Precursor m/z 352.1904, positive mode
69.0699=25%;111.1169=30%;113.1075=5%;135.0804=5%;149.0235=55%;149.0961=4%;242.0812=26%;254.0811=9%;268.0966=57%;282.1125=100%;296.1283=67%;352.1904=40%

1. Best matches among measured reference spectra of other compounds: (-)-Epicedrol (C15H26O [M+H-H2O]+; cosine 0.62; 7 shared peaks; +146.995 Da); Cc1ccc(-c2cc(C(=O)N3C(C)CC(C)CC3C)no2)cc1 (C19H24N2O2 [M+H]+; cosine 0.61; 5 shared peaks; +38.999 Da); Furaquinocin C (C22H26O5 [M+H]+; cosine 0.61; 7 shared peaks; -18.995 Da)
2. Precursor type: [M+H]+
3. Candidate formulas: C22H25NO3 (-0.9 ppm), C17H34ClNS2 (+2.9 ppm), C9H24F3N7O4 (-3.0 ppm), C15H30FN3OS2 (+4.8 ppm); 20 CHNOPSFCl formulas within 5 ppm
4. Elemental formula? C22H25NO3
5. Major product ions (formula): 296.1283 C18H18NO3+; 282.1125 C17H16NO3+; 268.0966 C16H14NO3+; 242.0812 C14H12NO3+; 149.0235 C8H5O3+; 111.1169 C8H15+; 69.0699 C5H9+
6. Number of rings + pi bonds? 11
7. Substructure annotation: carboxylic acid, amide, benzene ring
8. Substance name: Tamibarotene
9. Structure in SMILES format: CC1(C)CCC(C)(C)c2cc(NC(=O)c3ccc(C(=O)O)cc3)ccc21
10. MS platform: Orbitrap ID-X
11. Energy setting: 30% (normalized)
